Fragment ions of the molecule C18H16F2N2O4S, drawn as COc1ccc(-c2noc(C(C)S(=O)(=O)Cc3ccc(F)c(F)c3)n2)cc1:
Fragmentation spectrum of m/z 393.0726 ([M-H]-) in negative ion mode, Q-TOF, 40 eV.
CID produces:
63.963:0.05; 118.030:0.18; 127.036:1.00; 186.044:0.16; 187.052:0.57; 190.999:0.07; 201.067:0.17; 233.003:0.09; 248.027:0.04; 251.014:0.22
Collision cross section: 190.4
